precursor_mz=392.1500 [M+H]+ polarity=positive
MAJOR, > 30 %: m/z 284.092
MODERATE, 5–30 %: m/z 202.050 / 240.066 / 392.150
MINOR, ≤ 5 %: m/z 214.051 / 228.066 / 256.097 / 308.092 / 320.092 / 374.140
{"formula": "C23H21NO5", "fragments": "308.092 C18H14NO4+; 284.092 C16H14NO4+; 256.097 C15H14NO3+; 240.066 C14H10NO3+; 214.051 C12H8NO3+; 202.050 C11H8NO3+", "smiles": "c1cccc2oc3c(c(=O)c12)C(c1ccc(OC)cc1)N(CC1CCCO1)C3=O", "instrument": "Bruker timsTOF Pro 2", "collision_energy": "20 eV", "ccs": "194.9"}
